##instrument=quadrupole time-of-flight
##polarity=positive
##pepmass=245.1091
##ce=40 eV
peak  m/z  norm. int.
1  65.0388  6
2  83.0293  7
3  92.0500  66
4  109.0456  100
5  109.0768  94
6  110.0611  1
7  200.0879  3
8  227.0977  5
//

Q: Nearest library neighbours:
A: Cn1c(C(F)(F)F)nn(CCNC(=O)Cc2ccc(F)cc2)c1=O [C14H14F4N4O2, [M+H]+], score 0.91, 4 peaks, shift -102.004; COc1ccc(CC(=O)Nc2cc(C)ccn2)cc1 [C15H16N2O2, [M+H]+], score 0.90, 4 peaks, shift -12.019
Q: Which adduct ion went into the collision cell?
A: [M+H]+
Q: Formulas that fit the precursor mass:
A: C6H15ClF2N6 (+1.4 ppm), C14H13FN2O (+2.6 ppm), C8H15F3N2O3 (-6.8 ppm), C10H19ClF2O2 (-9.6 ppm); 15 CHNOPSFCl formulas within 10 ppm
Q: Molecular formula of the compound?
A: C14H13FN2O
Q: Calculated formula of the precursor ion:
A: C14H14FN2O+
Q: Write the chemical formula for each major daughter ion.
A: 227.0977 C14H12FN2+, 109.0456 C7H6F+, 92.0500 C6H6N+
Q: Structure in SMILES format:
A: c1cccc(F)c1CC(=O)Nc1ccc(C)cn1
